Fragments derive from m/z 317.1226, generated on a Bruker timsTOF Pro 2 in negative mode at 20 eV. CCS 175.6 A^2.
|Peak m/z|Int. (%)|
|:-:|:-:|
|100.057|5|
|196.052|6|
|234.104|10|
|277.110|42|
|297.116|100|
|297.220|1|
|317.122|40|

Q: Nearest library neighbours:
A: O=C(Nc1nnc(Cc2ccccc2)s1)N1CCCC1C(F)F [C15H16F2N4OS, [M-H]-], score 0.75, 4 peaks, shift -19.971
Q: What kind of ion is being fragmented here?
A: [M-H]-
Q: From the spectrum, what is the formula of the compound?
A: C16H16F2N4O
Q: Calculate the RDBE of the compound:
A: 10
Q: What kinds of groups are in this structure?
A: urea; benzene ring; pyrrolidine; pyrimidine
Q: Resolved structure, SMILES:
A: O=C(Nc1cnc(-c2ccccc2)nc1)N1CCCC1C(F)F
